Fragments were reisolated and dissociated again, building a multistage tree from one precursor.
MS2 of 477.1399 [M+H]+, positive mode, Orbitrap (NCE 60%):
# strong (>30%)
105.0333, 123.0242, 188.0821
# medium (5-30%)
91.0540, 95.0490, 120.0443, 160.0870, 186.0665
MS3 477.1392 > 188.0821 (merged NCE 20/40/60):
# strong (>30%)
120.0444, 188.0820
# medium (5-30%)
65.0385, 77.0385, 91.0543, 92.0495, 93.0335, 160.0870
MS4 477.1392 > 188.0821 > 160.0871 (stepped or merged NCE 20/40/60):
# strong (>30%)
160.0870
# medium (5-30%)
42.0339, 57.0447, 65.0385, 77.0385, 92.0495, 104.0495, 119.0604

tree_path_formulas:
C25H22FN4O3S+ -(C15H12FNO2S)-> C10H10N3O+ -(CO)-> C9H10N3+
Give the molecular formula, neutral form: C25H21FN4O3S
Inferred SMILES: COc1ccccc1-n1c(CNC(=O)c2ccccc2F)nnc1SCC(=O)c1ccccc1
